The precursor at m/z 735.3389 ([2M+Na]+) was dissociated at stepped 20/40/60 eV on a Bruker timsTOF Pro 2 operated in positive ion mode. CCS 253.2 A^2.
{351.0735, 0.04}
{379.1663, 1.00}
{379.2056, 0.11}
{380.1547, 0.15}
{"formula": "C20H24N2O4", "smiles": "O=C(c1ccoc1)N1CCC(NCc2cccc3c2OCCCO3)CC1"}
